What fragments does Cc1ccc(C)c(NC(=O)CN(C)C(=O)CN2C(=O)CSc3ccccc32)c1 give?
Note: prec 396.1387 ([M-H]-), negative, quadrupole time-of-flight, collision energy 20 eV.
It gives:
396.1393	999
191.1192	625
275.0506	250
164.0180	212
249.0713	57
134.0074	55
261.1240	33
204.0114	30
